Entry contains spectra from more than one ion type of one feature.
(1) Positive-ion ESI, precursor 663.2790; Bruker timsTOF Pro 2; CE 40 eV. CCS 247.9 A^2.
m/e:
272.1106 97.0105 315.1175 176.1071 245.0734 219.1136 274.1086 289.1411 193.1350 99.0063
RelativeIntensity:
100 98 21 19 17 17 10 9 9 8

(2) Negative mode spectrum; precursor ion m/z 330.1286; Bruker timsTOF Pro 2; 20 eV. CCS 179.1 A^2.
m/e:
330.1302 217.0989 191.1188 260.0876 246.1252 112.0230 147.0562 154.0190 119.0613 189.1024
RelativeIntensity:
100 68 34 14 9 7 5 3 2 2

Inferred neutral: 331.1359 from 663.2790 as [2M+H]+, 331.1359 from 330.1286 as [M-H]-
Best-fit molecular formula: C17H21N3O2S. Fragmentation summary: from the [M-H]- precursor, 260.0876 C13H14N3OS-, 246.1252 C13H16N3O2-, 217.0989 C12H13N2O2-, 191.1188 C11H15N2O-, 112.0230 C5H6NS-. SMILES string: CCCC(=O)Nc1cccc(CNC(=O)NCc2cccs2)c1.
